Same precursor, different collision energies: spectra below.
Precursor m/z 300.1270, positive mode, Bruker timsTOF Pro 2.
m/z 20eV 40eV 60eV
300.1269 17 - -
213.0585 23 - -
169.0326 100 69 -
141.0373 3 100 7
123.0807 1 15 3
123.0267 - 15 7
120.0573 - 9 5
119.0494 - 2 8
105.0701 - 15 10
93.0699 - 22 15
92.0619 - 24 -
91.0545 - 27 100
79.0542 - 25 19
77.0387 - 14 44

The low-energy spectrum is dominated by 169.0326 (C8H9O2S+), the high-energy spectrum by 91.0545 (C7H7+).
- Fragmented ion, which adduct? [M+H]+
- Can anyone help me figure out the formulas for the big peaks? 213.0585 C10H13O3S+, 169.0326 C8H9O2S+, 141.0373 C7H9OS+, 123.0807 C8H11O+, 123.0267 C7H7S+, 105.0701 C8H9+, 93.0699 C7H9+, 92.0619 C7H8+
- Candidate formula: C14H21NO4S
- Proposed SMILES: CCOc1cc(C)c(C)cc1S(=O)(=O)N1CCOCC1
